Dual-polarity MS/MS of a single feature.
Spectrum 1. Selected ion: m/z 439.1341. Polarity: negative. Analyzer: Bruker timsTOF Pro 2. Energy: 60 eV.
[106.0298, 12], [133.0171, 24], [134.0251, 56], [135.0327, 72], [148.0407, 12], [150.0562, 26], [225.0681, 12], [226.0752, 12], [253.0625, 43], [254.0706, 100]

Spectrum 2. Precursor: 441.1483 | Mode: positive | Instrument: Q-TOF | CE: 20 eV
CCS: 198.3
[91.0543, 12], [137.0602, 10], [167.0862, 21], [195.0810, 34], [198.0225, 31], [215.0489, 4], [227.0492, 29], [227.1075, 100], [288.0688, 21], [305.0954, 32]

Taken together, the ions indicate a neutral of 440.1414 from 439.1341 as [M-H]-; 440.1410 from 441.1483 as [M+H]+.
- Empirical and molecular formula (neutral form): C23H24N2O5S
- Peak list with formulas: from the [M+H]+ precursor, 305.0954 C15H17N2O3S+; 288.0688 C15H14NO3S+; 227.1075 C15H15O2+; 198.0225 C8H8NO3S+; 195.0810 C14H11O+
- SMILES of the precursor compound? COc1cc(CNC(=O)c2ccccc2NS(C)(=O)=O)ccc1OCc1ccccc1
- Give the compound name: N-{[4-(benzyloxy)-3-methoxyphenyl]methyl}-2-methanesulfonamidobenzamide
